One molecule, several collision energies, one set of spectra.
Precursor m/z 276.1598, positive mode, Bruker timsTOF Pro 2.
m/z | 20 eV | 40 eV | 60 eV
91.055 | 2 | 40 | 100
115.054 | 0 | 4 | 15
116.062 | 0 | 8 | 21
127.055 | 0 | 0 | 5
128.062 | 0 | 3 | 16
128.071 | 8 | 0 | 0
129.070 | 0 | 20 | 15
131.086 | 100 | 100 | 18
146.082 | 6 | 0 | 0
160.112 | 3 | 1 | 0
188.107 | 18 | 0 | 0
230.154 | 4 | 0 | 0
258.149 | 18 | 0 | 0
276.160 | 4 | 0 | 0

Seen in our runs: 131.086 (C10H11+) tops the low-energy scan, 91.055 (C7H7+) tops the high-energy scan.
By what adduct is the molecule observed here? [M+H]+
Can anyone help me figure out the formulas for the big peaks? 258.149 C16H20NO2+, 188.107 C12H14NO+, 131.086 C10H11+, 129.070 C10H9+, 128.062 C10H8+, 116.062 C9H8+, 115.054 C9H7+, 91.055 C7H7+
Molecular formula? C16H21NO3
What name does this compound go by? 2-{[(2,3-dihydro-1H-inden-1-yl)methyl](methyl)carbamoyl}-2,2-dimethylacetic acid
Elucidated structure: CN(CC1CCc2ccccc21)C(=O)C(C)(C)C(=O)O
